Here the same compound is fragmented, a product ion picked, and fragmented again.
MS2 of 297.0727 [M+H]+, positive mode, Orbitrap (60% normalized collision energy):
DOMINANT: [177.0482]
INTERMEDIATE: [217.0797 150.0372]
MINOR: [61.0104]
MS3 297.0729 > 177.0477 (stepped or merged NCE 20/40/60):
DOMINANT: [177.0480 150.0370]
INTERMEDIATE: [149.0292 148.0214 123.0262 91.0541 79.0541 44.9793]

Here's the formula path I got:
C13H17N2O2S2+ -(C4H8O2S)-> C9H9N2S+
Q: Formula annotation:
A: C13H16N2O2S2
Q: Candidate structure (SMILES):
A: Cc1cccc2nc(N3CCC(S(C)(=O)=O)C3)sc12
